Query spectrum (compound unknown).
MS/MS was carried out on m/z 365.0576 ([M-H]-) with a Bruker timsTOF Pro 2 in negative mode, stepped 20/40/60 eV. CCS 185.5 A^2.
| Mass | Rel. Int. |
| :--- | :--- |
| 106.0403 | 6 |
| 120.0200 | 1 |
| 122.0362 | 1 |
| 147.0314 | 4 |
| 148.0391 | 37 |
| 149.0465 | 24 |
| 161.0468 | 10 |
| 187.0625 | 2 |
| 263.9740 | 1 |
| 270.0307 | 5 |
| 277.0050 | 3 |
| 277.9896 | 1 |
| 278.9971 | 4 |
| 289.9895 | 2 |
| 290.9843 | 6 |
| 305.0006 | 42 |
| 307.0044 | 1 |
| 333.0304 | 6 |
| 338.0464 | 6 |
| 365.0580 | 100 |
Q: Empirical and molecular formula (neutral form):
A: C16H16Cl2N4O2
Q: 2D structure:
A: COCCC(Nc1ncnc2onc(C)c12)c1ccc(Cl)c(Cl)c1
